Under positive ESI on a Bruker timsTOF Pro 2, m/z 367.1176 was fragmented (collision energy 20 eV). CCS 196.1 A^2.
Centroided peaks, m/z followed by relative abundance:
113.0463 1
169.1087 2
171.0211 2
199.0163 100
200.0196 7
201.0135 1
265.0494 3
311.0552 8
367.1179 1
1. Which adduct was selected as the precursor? [M+H]+
2. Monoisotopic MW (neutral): 366.1095
3. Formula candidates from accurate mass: C16H19ClN4O4 (+2.3 ppm), C15H20F2O8 (-6.3 ppm), C16H20Cl2N6 (-6.4 ppm); 125 CHNOPSFCl formulas within 10 ppm
4. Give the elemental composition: C16H19ClN4O4
5. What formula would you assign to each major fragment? 311.0552 C12H12ClN4O4+, 199.0163 C9H8ClO3+
6. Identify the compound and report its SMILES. COc1ccc(C(NC(=O)c2ncn(C(C)(C)C)n2)C(=O)O)cc1Cl
